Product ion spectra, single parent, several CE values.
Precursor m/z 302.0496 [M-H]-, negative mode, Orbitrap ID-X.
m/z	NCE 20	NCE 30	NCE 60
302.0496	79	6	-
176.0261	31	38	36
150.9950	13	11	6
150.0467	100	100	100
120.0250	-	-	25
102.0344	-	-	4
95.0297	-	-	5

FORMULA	C15H11ClFN3O
SMILES	O=C(Cc1cccc(Cl)c1)Nc1n[nH]c2cccc(F)c12
NAME	EDJ-MED-c8e7a002-13
